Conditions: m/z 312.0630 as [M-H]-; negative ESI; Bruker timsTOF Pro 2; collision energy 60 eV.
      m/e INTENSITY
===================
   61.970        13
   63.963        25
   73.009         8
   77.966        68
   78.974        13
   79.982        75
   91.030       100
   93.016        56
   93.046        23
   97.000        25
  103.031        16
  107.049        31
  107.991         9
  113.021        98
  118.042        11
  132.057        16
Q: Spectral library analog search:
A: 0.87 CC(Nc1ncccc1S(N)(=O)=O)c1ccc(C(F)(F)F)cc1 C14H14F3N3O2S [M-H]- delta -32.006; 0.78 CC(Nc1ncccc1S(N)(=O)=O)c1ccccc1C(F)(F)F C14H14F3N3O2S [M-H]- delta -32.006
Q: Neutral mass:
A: 313.0697
Q: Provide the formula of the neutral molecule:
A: C13H13F2N3O2S
Q: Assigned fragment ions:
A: 113.021 C6H3F2-; 93.046 C5H5N2-; 91.030 C5H3N2-; 79.982 H2NO2S-; 78.974 HNO2S-; 77.966 NO2S-; 63.963 O2S-; 61.970 NOS-
Q: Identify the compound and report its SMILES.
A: CC(Nc1ncccc1S(N)(=O)=O)c1ccc(F)c(F)c1
